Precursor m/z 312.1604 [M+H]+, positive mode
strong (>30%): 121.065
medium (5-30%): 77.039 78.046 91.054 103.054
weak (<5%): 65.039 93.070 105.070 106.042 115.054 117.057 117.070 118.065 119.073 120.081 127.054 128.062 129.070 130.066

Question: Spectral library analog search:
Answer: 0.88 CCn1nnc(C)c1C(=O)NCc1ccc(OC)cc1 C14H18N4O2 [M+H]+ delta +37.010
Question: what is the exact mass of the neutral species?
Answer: 311.1521
Question: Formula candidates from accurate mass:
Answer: C19H21NO3 (+3.1 ppm), C17H23F2NS (+3.8 ppm), C9H19F6N5 (-4.3 ppm), C13H22N5O2P (+6.5 ppm), C14H30ClNS2 (+7.4 ppm); 27 CHNOPSFCl formulas within 10 ppm
Question: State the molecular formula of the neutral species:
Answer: C19H21NO3
Question: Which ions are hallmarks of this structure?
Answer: 121.065 = methoxybenzyl, 91.054 = benzyl/tropylium, 77.039 = phenyl
Question: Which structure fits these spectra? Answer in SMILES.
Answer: COc1ccc(CC(=O)N2CCOC(c3ccccc3)C2)cc1
Question: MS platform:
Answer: Bruker timsTOF Pro 2
Question: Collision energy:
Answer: 60 eV
Question: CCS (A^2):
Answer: 178.7
